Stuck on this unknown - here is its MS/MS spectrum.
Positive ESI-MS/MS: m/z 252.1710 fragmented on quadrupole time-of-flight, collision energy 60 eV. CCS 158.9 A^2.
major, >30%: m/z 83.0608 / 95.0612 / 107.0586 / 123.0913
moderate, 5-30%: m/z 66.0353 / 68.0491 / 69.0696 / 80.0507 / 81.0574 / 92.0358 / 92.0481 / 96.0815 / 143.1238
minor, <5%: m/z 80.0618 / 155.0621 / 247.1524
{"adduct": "[M+H]+", "formula": "C13H21N3O2", "name": "1-(3-ethyl-3-hydroxyazetidin-1-yl)-2-methyl-2-(1-methyl-1H-pyrazol-4-yl)propan-1-one", "smiles": "C(C)(C)(C(=O)N1CC(O)(CC)C1)c1cnn(C)c1"}
